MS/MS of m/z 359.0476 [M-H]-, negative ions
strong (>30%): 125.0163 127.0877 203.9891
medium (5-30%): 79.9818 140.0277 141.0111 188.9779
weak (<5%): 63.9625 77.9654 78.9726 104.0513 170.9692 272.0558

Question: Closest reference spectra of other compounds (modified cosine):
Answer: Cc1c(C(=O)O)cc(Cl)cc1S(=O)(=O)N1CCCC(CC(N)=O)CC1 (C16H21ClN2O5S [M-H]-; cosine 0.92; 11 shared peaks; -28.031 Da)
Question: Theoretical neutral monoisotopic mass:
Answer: 360.0547
Question: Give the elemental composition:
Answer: C14H17ClN2O5S
Question: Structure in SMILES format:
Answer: Cc1c(C(=O)O)cc(Cl)cc1S(=O)(=O)N1CCC(C(N)=O)CC1
Question: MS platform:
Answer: Bruker timsTOF Pro 2
Question: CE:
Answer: 60 eV
Question: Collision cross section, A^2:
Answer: 171.2
